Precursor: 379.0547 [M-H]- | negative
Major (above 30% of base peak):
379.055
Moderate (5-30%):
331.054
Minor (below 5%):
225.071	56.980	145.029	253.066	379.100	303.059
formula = C20H13FN2O3S
smiles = O=C1C(=O)N(c2nccs2)C(c2ccccc2F)C1=C(O)c1ccccc1
instrument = Orbitrap ID-X
collision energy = NCE 20%
